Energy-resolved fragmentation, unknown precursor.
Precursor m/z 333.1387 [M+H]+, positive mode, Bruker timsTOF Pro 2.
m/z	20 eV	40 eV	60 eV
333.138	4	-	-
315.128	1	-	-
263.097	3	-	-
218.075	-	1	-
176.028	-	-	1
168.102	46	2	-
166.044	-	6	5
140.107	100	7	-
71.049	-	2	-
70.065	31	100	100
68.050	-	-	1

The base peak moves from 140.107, C8H14NO+, at the lowest energy to 70.065, C4H8N+, at the highest.
Fragments: 168.102 C9H14NO2+, 140.107 C8H14NO+, 70.065 C4H8N+
Formula: C16H20N4O2S
Smiles: CCCC(=O)N1CCCC1C(=O)Nc1cc(-c2cccs2)n[nH]1
